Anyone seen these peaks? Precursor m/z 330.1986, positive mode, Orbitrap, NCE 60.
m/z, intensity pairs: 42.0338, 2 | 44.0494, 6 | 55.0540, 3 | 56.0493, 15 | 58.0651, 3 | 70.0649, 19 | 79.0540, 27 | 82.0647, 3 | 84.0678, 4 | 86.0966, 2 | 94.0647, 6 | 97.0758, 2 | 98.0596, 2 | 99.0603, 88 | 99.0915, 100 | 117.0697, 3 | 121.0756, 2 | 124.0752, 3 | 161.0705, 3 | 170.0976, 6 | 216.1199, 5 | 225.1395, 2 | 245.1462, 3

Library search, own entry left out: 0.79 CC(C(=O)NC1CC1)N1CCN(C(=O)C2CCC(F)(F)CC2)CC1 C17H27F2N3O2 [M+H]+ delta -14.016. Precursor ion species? [M+H]+. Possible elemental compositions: C16H25F2N3O2 (-0.5 ppm), C9H25F2N9S (-2.6 ppm), C19H27N3S (-3.8 ppm), C13H26F3N3O3 (-4.0 ppm); 13 CHNOPSFCl formulas within 5 ppm. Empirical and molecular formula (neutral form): C16H25F2N3O2. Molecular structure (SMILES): O=C(CN1CCN(C(=O)C2CCCC(F)(F)C2)CC1)NC1CC1. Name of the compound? N-cyclopropyl-2-[4-(3,3-difluorocyclohexanecarbonyl)piperazin-1-yl]acetamide.
